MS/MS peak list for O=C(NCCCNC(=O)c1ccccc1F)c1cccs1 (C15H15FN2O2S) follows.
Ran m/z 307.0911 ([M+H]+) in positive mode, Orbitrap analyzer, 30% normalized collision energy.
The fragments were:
58.0651 <14> / 110.9898 <100> / 123.0240 <50> / 140.0163 <7> / 152.0505 <8> / 167.0637 <11> / 168.0477 <95> / 179.0979 <23> / 180.0818 <94> / 223.0881 <3> / 307.0913 <3>
